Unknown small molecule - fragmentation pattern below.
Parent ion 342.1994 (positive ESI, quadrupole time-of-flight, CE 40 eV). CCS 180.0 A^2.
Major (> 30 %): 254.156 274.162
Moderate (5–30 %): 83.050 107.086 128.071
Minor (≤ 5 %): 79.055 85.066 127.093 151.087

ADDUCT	[M+H]+
FORMULA	C17H25F2N3O2
SMILES	O=C(NCCC1CCC(F)(F)CC1)C1OCCC1Cn1cccn1
